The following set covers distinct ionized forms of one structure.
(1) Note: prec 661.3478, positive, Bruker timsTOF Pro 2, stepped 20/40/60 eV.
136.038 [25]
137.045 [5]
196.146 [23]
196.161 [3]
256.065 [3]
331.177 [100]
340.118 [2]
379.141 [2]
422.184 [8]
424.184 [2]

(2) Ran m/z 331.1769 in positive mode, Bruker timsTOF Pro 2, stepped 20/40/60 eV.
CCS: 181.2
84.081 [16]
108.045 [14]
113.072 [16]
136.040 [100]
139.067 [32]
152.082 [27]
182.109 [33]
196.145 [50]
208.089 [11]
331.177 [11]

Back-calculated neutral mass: 330.1703 from 661.3478 as [2M+H]+, 330.1696 from 331.1769 as [M+H]+.
formula: C17H22N4O3
fragments: from the [M+H]+ precursor, 196.145 C10H18N3O+, 152.082 C7H10N3O+, 136.040 C7H6NO2+, 113.072 C5H9N2O+, 84.081 C5H10N+
smiles: CCn1cc(OC2CCCC2NC(=O)c2ccc(O)nc2C)cn1
name: N-[(1S,2R)-2-[(1-ethyl-1H-pyrazol-4-yl)oxy]cyclopentyl]-6-hydroxy-2-methylpyridine-3-carboxamide
